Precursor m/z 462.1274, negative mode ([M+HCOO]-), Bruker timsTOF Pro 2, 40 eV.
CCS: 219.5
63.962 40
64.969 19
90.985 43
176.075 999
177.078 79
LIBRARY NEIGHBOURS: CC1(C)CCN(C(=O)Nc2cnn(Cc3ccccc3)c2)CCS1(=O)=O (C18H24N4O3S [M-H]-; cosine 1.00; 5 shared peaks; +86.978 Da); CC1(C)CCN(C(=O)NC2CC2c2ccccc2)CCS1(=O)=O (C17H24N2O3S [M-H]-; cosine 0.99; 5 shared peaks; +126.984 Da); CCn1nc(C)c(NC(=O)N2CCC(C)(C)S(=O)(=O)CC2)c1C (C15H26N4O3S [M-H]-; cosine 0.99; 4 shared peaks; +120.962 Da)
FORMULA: C18H25ClFN3O3S
FRAGMENTS: 176.075 C7H14NO2S-, 90.985 C2H3O2S-, 63.962 O2S-
GROUPS: sulfone; aniline nitrogen; urea; benzene ring; pyrrolidine; aryl fluoride; aryl chloride
NAME: N-[1-(4-chloro-3-fluorophenyl)pyrrolidin-3-yl]-7,7-dimethyl-1,1-dioxo-1lambda6,4-thiazepane-4-carboxamide
SMILES: CC1(C)CCN(C(=O)NC2CCN(c3ccc(Cl)c(F)c3)C2)CCS1(=O)=O
